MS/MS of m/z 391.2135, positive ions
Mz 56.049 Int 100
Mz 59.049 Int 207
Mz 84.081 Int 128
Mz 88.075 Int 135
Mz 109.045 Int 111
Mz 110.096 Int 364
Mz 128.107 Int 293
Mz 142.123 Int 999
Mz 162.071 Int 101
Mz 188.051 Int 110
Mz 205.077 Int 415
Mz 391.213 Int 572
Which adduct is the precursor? [M+H]+
Which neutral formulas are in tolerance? C20H27FN4O3 (-1.3 ppm), C12H29ClF2N8O2 (-2.0 ppm), C17H33F3O4S (+2.7 ppm); 38 CHNOPSFCl formulas within 5 ppm
Formula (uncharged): C20H27FN4O3
Peak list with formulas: 205.077 C11H10FN2O+; 142.123 C8H16NO+; 128.107 C7H14NO+; 110.096 C7H12N+; 109.045 C7H6F+; 88.075 C4H10NO+; 84.081 C5H10N+; 59.049 C3H7O+
Present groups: amide, methoxy, tertiary amine, benzene ring, pyrrolidine, aryl fluoride
Structure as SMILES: COCCN1CCCC1CNC(=O)CCc1nc(-c2ccc(C)c(F)c2)no1
Which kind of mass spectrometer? Orbitrap ID-X, MSn scans merged into one pseudo-MS2
CE: merged NCE 20/40/45/60
